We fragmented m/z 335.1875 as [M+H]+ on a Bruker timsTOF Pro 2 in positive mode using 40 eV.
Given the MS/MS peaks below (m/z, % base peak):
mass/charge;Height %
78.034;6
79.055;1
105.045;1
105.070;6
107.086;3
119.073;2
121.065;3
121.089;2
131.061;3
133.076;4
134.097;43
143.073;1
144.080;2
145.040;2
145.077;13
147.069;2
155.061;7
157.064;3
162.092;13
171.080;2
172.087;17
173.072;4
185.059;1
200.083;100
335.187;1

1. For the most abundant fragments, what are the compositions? 200.083 C11H10N3O+; 172.087 C10H10N3+; 162.092 C10H12NO+; 155.061 C10H7N2+; 134.097 C9H12N+; 105.070 C8H9+; 78.034 C5H4N+
2. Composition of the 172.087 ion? C10H10N3+
3. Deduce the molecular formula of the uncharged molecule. C20H22N4O
4. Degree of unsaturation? 12
5. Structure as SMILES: CCc1c(C(=O)N(C)c2ccc(C)cc2C)cnn1-c1ccccn1
